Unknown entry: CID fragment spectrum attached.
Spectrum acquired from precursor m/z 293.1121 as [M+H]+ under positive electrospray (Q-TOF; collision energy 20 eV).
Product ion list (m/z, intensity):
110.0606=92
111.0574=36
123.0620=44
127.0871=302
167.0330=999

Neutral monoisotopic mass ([M+H]+): 293.1121 - 1.0073 = 292.1048 Da
Exam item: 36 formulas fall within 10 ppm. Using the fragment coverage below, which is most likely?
C8H17N6O4P -0.2 ppm, 100%
C15H17FN2OS +0.9 ppm, 100%
C12H18F2N2O2S -3.0 ppm, 100%
C12H15F3N2O3 +4.6 ppm, 100%
C8H14F2N8S +6.2 ppm, 100%
While C15H17FN2OS and C8H17N6O4P explain an equal share of the peaks, the assignment goes to C15H17FN2OS (+0.9 ppm, RDBE 8).
Given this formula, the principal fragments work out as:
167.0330 C9H8FS+, loss of C6H10N2O
127.0871 C6H11N2O+, loss of C9H7FS
123.0620 C8H8F+, loss of C7H10N2OS
110.0606 C6H8NO+, loss of C9H10FNS
Assigned: N-[(3,5-dimethyl-1,2-oxazol-4-yl)methyl]-8-fluoro-3,4-dihydro-2H-1-benzothiopyran-4-amine / C15H17FN2OS / Cc1noc(C)c1CNC1CCSc2c(F)cccc21
